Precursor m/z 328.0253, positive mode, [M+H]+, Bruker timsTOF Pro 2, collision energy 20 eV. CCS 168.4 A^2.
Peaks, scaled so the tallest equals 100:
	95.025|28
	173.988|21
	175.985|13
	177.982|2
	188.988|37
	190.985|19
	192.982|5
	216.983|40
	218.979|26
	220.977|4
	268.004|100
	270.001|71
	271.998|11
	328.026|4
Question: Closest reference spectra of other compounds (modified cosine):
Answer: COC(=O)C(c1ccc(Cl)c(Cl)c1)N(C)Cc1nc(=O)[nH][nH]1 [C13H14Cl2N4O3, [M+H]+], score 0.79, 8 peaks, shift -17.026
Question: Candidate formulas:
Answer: C13H11Cl2N3O3 (+0.8 ppm), C15HF4N5 (+3.7 ppm), C11H8Cl2FN7 (-6.7 ppm), C8H17Cl2FNO5P (-7.7 ppm); 94 CHNOPSFCl formulas within 10 ppm
Question: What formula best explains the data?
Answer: C13H11Cl2N3O3
Question: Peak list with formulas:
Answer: 268.004 C11H8Cl2N3O+; 216.983 C9H7Cl2O2+; 188.988 C8H7Cl2O+; 173.988 C7H6Cl2N+; 95.025 C4H3N2O+
Question: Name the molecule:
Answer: methyl 2-(2,4-dichlorophenyl)-2-[(1H-pyrazol-3-yl)formamido]acetate
Question: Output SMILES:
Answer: COC(=O)C(NC(=O)c1cc[nH]n1)c1ccc(Cl)cc1Cl
